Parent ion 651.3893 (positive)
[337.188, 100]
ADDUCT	[2M+Na]+
FORMULA	C19H26N2O2
PRECURSOR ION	C38H52N4NaO4+
INSTRUMENT	Bruker timsTOF Pro 2
COLLISION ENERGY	20 eV
CCS	262.0
